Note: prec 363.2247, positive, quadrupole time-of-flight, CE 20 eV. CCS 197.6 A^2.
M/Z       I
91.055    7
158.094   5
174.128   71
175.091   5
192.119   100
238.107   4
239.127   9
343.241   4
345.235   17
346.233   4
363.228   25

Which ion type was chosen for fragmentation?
[M+H-H2O]+
Molecule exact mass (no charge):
380.2275
Candidate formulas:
C21H30F2N2O2 (+1.2 ppm), C11H28F4N8O2 (+2.2 ppm), C19H35F2O3P (-3.2 ppm), C16H28F4N6 (-8.3 ppm); 40 CHNOPSFCl formulas within 10 ppm
Best-fit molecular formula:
C21H30F2N2O2
Compound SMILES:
CCC1(O)CCC(NC(=O)N2CCC(C(F)c3ccccc3F)CC2)CC1
